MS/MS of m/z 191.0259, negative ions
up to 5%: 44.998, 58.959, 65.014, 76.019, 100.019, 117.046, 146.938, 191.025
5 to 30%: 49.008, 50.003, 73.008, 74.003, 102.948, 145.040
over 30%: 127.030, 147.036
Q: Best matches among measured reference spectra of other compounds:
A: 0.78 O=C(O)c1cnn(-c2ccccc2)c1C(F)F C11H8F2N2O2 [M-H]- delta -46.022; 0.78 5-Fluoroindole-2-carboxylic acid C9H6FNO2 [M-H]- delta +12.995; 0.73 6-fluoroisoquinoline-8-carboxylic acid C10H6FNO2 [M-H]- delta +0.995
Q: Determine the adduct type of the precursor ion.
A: [M-H]-
Q: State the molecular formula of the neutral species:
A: C9H5FN2O2
Q: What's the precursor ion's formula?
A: C9H4FN2O2-
Q: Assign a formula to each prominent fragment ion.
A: 147.036 C8H4FN2-; 127.030 C8H3N2-
Q: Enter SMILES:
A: O=C(O)c1cc2nccnc2cc1F
Q: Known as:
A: 7-fluoroquinoxaline-6-carboxylic acid
Q: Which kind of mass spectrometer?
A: Orbitrap ID-X, MSn scans merged into one pseudo-MS2
Q: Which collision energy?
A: merged NCE 15/20/40/60
